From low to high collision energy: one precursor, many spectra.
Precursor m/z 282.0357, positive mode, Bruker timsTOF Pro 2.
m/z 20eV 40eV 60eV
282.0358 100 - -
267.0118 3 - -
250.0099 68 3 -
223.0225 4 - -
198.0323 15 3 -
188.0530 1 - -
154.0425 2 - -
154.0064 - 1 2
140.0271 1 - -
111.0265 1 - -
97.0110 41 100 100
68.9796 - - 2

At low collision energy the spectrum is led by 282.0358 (C13H13ClNO2S+); at high energy, 97.0110 (C5H5S+) takes over.
ADDUCT	[M+H]+
FORMULA	C13H12ClNO2S
SMILES	COC(=O)c1ccc(NCc2ccsc2)cc1Cl
NAME	methyl 2-chloro-4-{[(thiophen-3-yl)methyl]amino}benzoate
